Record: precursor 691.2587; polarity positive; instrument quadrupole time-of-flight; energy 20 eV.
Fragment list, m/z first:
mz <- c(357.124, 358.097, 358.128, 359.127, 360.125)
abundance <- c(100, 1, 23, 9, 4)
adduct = [2M+Na]+
neutral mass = 334.1351
formula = C17H22N2O3S
